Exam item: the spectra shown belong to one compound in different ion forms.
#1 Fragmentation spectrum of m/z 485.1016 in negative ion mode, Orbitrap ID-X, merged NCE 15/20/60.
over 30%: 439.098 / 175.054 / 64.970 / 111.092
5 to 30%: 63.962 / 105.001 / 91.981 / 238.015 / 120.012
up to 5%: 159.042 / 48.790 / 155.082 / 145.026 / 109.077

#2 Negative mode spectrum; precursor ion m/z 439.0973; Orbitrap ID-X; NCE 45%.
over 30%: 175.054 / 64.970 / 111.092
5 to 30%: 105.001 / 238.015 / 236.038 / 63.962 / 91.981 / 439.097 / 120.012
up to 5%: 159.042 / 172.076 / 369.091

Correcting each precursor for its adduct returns 440.1034 from 485.1016 as [M+HCOO]-; 440.1046 from 439.0973 as [M-H]-.
formula	C17H23F3N2O4S2
fragments	from the [M-H]- precursor, 111.092 C6H11N2-; 105.001 C3H5O2S-; 91.981 CH2NO2S-; 64.970 HO2S-; 63.962 O2S-
smiles	O=S(=O)(Cc1ccc(C(F)(F)F)cc1)NCC1CCN(S(=O)(=O)C2CC2)CC1
